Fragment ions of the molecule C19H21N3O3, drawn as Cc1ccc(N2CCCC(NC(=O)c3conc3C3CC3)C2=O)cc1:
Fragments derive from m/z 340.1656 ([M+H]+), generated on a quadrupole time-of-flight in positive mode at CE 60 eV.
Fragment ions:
# ProductMz	norm. int.
91.0548	0.27
117.0581	0.06
118.0661	0.27
120.0816	0.13
130.0661	0.05
131.0725	0.03
132.0814	0.05
143.0736	0.03
144.0819	0.04
145.0889	0.05
158.0976	0.16
160.1132	1.00
Ion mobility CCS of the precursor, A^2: 183.0
